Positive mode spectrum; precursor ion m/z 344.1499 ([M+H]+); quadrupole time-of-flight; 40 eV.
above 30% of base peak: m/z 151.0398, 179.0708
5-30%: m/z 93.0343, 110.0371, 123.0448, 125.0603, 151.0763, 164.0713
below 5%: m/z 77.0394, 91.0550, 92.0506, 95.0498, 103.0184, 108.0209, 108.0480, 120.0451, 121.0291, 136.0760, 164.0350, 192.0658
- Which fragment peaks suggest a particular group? 77.0394 = phenyl
- Formula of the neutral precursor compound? C19H21NO5
- Rings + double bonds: 10
- SMILES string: CCOC(=O)c1ccc(NC(=O)c2ccc(OC)c(OCC)c2)cc1
